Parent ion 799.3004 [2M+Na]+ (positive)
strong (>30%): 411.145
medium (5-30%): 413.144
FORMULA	C21H25ClN2O3
PRECURSOR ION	C42H50Cl2N4NaO6+
INSTRUMENT	Bruker timsTOF Pro 2
COLLISION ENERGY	40 eV
CCS	283.2
